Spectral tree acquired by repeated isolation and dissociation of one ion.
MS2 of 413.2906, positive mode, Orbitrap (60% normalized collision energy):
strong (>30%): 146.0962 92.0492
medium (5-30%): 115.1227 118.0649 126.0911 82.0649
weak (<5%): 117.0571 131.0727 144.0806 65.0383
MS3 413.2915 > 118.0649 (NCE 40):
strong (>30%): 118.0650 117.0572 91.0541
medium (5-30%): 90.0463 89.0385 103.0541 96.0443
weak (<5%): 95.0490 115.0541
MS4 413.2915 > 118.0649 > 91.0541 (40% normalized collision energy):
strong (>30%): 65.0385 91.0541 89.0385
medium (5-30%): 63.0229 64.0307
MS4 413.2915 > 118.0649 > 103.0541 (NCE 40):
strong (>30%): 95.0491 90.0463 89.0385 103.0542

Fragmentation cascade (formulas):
C24H37N4O2+ -(C16H29N3O2)-> C8H8N+ -(CHN)-> C7H7+
C24H37N4O2+ -(C16H29N3O2)-> C8H8N+ -(HN)-> C8H7+
adduct: [M+H]+
formula: C24H36N4O2
smiles: CCN1CCN(C(=O)CC2CCN(C(=O)C3(c4cccnc4)CCCC3)CC2)CC1
